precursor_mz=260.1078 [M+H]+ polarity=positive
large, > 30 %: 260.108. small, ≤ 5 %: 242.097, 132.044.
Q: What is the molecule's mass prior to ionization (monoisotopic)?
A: 259.0997
Q: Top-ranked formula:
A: C18H13NO
Q: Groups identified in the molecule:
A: ketone, benzene ring, pyridine
Q: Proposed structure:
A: O=C(C=Cc1ccc2ccccc2c1)c1cccnc1
Q: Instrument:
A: Orbitrap ID-X
Q: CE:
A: NCE 20%
